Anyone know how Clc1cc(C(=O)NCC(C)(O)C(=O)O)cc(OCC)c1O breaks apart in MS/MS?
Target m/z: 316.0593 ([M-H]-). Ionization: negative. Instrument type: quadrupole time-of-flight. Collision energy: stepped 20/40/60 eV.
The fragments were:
m/z	intensity [%]
118.0505	15
134.0244	8
141.9823	14
142.9897	9
144.0298	32
162.0201	8
163.0272	12
171.0218	25
178.0508	7
185.9964	6
270.0541	21
316.0594	100
